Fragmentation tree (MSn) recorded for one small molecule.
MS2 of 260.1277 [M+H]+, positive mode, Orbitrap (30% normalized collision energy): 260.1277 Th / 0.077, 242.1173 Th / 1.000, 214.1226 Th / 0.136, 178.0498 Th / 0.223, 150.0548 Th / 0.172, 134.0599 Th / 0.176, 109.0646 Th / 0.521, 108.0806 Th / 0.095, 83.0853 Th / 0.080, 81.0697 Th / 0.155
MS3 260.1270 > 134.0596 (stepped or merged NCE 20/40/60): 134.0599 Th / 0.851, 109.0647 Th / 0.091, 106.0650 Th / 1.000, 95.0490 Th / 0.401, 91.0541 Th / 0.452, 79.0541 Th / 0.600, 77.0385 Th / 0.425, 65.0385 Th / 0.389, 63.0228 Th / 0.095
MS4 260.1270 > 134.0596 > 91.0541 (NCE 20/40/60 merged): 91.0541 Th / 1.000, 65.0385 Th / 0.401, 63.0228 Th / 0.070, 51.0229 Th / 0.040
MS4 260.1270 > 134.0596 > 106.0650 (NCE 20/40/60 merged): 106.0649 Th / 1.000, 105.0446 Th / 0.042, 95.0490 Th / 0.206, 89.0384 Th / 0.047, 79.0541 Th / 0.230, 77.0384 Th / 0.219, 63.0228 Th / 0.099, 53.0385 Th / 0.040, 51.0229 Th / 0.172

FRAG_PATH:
C15H18NO3+ -(C7H10O2)-> C8H8NO+ -(CHNO)-> C7H7+
C15H18NO3+ -(C7H10O2)-> C8H8NO+ -(CO)-> C7H8N+
{"formula": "C15H17NO3", "smiles": "Cc1ccc(NC(=O)C2C3CCCC32)cc1C(=O)O"}
